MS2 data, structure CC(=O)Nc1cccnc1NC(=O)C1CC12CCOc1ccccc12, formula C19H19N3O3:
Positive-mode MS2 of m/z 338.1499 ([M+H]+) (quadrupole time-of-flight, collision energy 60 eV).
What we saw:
```
115.0547[100] C9H7+
110.0717[87] C5H8N3+
144.0573[61] C8H6N3+
91.0549[57] C7H7+
141.0703[49] C11H9+
93.0452[33] C5H5N2+
131.0496[27] C9H7O+
131.0859[22] C10H11+
117.0698[19] C9H9+
129.0702[18] C10H9+
169.0657[12] C12H9O+
128.0620[10] C10H8+
159.0808[10] C11H11O+
168.0578[10] C10H6N3+
103.0548[8] C8H7+
134.0718[8] C7H8N3+
127.0547[7] C10H7+
107.0498[5] C7H7O+
151.0545[4] C12H7+
157.0651[3] C11H9O+
```
